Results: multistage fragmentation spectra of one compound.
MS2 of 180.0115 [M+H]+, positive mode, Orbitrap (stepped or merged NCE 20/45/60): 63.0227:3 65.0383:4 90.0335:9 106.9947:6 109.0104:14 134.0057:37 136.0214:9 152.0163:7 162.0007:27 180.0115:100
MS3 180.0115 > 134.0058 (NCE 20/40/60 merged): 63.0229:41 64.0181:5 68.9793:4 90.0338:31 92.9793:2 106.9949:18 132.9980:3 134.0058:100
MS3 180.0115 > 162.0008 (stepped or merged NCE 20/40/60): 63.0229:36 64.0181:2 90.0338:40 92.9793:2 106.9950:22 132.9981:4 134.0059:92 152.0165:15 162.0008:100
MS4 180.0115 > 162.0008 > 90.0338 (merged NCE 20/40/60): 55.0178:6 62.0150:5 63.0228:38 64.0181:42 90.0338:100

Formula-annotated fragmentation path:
C8H6NO2S+ -(CH2O2)-> C7H4NS+
C8H6NO2S+ -(H2O)-> C8H4NOS+
{"formula": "C8H5NO2S", "smiles": "c12sncc1cccc2C(=O)O"}
